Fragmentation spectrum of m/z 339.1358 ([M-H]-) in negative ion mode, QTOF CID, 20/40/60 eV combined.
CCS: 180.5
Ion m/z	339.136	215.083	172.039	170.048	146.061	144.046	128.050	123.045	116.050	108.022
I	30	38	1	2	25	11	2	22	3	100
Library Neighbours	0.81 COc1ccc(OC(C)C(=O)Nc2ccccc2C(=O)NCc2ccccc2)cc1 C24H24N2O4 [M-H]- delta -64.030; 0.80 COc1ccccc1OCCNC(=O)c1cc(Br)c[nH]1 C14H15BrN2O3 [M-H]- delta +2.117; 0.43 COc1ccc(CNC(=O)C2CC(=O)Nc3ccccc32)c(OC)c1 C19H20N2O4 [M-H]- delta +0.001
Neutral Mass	340.1423
Candidate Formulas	C19H20N2O4 (+2.3 ppm), C10H19F3N8S (+7.4 ppm), C14H18F2N6O2 (-8.4 ppm); 62 CHNOPSFCl formulas within 10 ppm
Formula	C19H20N2O4
Smiles	c1ccc2c(c1)C(C(=O)NCCOc1ccc(OC)cc1)CC(=O)N2
